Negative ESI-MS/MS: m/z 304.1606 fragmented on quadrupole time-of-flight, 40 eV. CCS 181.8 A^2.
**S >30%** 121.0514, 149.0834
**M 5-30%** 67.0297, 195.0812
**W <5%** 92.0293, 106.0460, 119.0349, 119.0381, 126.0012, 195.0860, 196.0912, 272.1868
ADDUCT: [M-H]-
FORMULA: C15H23N5S
SMILES: C1CCCC(Cc2nnc(NCc3ccnn3CC)s2)C1
